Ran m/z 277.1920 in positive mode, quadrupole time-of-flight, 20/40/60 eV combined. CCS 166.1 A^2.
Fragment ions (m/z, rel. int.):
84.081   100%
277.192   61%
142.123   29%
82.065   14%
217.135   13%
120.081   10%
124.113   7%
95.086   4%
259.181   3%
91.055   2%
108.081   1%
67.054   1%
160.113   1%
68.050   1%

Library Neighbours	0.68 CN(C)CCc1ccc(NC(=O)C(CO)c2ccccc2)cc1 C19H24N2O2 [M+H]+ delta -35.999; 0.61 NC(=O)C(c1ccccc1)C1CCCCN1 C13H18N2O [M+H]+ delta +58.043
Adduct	[M+H]+
Formula	C16H24N2O2
Smiles	Cc1ccccc1NC(=O)CN1CCCC1CC(C)O
